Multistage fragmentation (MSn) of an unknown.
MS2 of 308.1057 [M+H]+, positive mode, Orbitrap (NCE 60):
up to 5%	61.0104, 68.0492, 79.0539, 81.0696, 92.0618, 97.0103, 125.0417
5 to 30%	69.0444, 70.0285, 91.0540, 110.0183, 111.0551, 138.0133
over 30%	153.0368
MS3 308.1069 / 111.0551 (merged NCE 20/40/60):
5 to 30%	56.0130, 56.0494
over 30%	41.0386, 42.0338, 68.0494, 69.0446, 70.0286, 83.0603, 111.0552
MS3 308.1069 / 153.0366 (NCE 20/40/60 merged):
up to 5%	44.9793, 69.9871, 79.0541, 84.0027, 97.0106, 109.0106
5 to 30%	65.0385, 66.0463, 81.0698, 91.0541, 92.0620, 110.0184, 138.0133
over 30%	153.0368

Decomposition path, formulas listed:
C14H18N3O3S+, minus C9H11NO2S gives C5H7N2O+
C14H18N3O3S+, minus C6H9N3O2 gives C8H9OS+
Question: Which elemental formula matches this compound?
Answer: C14H17N3O3S
Question: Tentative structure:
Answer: CCc1sc(C(=O)N2CCN3C(=O)NC(=O)C3C2)cc1C
